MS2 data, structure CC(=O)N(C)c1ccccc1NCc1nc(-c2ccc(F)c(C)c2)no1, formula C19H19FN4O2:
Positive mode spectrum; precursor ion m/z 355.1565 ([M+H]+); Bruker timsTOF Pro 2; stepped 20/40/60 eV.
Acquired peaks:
strong (>30%): 119.061 [C7H7N2+] 135.092 [C8H11N2+] 337.147 [C19H18FN4O+]
medium (5-30%): 118.066 [C8H8N+] 120.068 [C7H8N2+] 133.076 [C8H9N2+] 145.077 159.092 [C10H11N2+] 160.099 [C10H12N2+] 177.103
weak (<5%): 106.065 [C7H8N+] 107.067 108.081 [C7H10N+] 147.092 [C9H11N2+] 163.067 [C9H8FN2+] 313.147 [C17H18FN4O+]
